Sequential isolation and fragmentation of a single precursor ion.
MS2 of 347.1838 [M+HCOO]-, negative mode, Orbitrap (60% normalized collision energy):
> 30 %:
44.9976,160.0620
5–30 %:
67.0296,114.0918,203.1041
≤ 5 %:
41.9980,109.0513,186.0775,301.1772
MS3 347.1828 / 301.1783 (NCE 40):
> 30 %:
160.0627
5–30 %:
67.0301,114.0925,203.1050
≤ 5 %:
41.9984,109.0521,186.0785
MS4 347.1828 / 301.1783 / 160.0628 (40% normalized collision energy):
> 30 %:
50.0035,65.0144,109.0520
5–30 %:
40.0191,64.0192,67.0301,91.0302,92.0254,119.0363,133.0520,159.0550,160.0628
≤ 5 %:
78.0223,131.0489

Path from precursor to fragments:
C16H23N6O3-, minus CH2O2 gives C15H21N6O-, minus C8H15NO gives C7H6N5-
Molecular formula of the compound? C15H22N6O. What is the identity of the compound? 2-ethyl-N-(2-{[6-(1H-pyrazol-1-yl)-3-pyridazinyl]amino}ethyl)butanamide. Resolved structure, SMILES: CCC(CC)C(=O)NCCNc1ccc(-n2cccn2)nn1.
